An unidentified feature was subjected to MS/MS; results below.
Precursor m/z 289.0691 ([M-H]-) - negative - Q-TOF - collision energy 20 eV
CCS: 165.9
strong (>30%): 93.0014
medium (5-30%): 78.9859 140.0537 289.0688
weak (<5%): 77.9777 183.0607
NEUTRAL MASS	290.0759
PRECURSOR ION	C11H17N2O3S2-
FRAGMENTS	140.0537 C7H10NS-, 93.0014 C2H5O2S-, 78.9859 CH3O2S-
FORMULA	C11H18N2O3S2
RDBE	4
GROUPS	urea; thiophene
SMILES	Cc1ccsc1CN(C)C(=O)NCCS(C)(=O)=O
